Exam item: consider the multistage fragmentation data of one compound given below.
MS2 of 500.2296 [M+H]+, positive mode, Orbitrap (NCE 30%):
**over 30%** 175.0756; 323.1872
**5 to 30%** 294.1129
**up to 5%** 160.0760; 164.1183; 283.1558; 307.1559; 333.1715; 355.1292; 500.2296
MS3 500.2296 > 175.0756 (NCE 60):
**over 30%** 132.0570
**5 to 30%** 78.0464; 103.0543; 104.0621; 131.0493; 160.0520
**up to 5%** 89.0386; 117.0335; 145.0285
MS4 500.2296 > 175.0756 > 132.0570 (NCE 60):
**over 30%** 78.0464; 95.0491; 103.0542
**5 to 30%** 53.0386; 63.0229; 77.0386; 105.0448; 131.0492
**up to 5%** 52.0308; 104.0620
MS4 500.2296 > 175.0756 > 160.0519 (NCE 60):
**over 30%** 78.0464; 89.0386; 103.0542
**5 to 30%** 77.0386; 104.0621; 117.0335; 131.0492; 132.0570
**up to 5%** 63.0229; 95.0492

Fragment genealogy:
C28H30N5O4+ -(C17H19N5O2)-> C11H11O2+ -(C2H3O)-> C9H8O+
C28H30N5O4+ -(C17H19N5O2)-> C11H11O2+ -(CH3)-> C10H8O2+
- Top-ranked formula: C28H29N5O4
- Resolved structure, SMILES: COc1cccc2c1OC1(C)CC2NC(=O)N1c1cccc(C(=O)N2CCN(c3ccccn3)CC2)c1
